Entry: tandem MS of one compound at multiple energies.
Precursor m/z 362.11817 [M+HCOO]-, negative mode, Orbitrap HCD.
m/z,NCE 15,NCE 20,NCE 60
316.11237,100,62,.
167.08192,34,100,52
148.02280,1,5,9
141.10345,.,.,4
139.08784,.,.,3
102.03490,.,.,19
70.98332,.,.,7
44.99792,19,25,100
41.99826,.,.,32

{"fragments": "316.11237 C16H18N3O2S-; 167.08192 C8H11N2O2-; 41.99826 CNO-", "formula": "C16H19N3O2S", "smiles": "NC(=O)C1CCCCC1NC(=O)Cc1nsc2ccccc12"}
